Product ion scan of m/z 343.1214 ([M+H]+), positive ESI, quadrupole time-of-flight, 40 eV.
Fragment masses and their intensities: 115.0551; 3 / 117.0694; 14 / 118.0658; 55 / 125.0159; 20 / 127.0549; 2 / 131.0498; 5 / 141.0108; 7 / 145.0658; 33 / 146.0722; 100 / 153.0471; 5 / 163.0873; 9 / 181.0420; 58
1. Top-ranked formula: C19H19ClN2O2
2. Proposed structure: O=C(NC1CCCOc2c(Cl)cccc21)C1CCc2cccnc21
3. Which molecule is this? N-(9-chloro-2,3,4,5-tetrahydro-1-benzoxepin-5-yl)-5H,6H,7H-cyclopenta[b]pyridine-7-carboxamide
